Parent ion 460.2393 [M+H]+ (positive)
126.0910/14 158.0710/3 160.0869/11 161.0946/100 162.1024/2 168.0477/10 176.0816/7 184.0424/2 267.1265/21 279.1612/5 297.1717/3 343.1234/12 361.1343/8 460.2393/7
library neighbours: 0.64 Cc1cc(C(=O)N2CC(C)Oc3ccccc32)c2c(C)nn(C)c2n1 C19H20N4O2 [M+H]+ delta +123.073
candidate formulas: C19H41NO7S2 (-0.9 ppm), C23H30F5N3O (+2.4 ppm), C23H33N5O3S (+3.5 ppm); 69 CHNOPSFCl formulas within 5 ppm
formula: C23H33N5O3S
fragments: 267.1265 C12H19N4OS+, 161.0946 C9H11N3+, 126.0910 C7H12NO+
groups: amide; sulfonamide; pyridine; piperidine; piperazine
name: 1-(PYRIDIN-2-YL)-4-{[1,2,5-TRIMETHYL-4-(4-METHYLPIPERIDINE-1-CARBONYL)-1H-PYRROL-3-YL]SULFONYL}PIPERAZINE
smiles: n1ccccc1N1CCN(S(=O)(=O)c2c(C(=O)N3CCC(C)CC3)c(C)n(C)c2C)CC1
instrument: Orbitrap ID-X
collision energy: NCE 30
